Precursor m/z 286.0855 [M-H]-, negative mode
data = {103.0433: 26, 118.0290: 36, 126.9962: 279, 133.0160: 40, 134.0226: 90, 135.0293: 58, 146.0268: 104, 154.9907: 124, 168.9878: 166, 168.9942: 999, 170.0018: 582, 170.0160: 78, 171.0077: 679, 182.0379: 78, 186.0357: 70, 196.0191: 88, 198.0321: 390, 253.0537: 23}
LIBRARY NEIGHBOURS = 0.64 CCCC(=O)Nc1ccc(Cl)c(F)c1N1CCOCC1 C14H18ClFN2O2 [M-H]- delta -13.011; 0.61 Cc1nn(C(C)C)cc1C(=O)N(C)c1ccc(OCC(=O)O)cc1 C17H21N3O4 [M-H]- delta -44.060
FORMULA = C13H18ClNO4
FRAGMENTS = 198.0321 C9H9ClNO2-, 196.0191 C9H7ClNO2-, 182.0379 C9H9ClNO-, 170.0160 C8H7ClO2-, 154.9907 C7H4ClO2-, 146.0268 C8H4NO2-, 126.9962 C6H4ClO-
SMILES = CCOc1cc(CNCCC(=O)O)cc(Cl)c1OC
INSTRUMENT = Bruker timsTOF Pro 2
COLLISION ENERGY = 40 eV
CCS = 187.5
